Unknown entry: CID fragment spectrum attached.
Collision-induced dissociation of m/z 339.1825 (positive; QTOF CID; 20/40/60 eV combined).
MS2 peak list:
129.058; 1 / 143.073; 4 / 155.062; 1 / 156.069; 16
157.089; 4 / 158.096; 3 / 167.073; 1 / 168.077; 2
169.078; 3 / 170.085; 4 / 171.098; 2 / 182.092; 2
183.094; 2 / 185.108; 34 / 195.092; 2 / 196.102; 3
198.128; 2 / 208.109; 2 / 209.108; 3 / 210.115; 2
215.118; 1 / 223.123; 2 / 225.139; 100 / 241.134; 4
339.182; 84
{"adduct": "[M+H]+", "formula": "C19H22N4O2", "smiles": "CCc1ccc2nccc(N3CC(O)C(Oc4cnn(C)c4)C3)c2c1", "name": "(3R,4R)-1-(6-ethylquinolin-4-yl)-4-[(1-methyl-1H-pyrazol-4-yl)oxy]pyrrolidin-3-ol"}
